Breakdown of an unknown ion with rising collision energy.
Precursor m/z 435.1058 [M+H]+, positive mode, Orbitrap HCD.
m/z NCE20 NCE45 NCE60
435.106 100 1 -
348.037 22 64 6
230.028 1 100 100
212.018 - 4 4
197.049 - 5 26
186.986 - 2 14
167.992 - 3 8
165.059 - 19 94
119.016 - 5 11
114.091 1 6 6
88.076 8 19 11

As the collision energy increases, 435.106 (C17H24FN2O6S2+) gives way to 230.028 (C9H9FNO3S+) as the dominant ion.
1. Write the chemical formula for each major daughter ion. 348.037 C13H15FNO5S2+; 230.028 C9H9FNO3S+; 186.986 C7H4FO3S+; 119.016 C4H7O2S+; 88.076 C4H10NO+
2. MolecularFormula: C17H23FN2O6S2
3. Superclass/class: Benzoic acids and derivatives
4. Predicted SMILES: C1COCCN1CCNC(=O)c1cc(S(=O)(=O)C2CCS(=O)(=O)C2)ccc1F
5. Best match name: 5-[(1,1-dioxidotetrahydro-3-thienyl)sulfonyl]-2-fluoro-N-[2-(4-morpholinyl)ethyl]benzamide
